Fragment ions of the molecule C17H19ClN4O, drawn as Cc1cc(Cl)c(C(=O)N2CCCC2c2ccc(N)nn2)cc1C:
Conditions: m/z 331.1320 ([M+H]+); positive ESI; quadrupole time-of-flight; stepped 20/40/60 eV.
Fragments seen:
idx;ProductMz;INTENSITY
1;77.0388;13.3
2;103.0544;27.0
3;104.0618;9.8
4;131.0609;7.7
5;133.0640;26.2
6;139.0316;23.9
7;146.0722;6.3
8;148.0876;100.0
9;167.0266;92.0
10;331.1325;75.3
